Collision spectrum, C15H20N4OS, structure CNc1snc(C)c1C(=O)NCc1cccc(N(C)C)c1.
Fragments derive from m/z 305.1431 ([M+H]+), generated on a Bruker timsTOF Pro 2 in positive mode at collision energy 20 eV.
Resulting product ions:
mz|RelativeIntensity
134.097|71
151.123|22
155.028|100
288.118|4
305.143|11
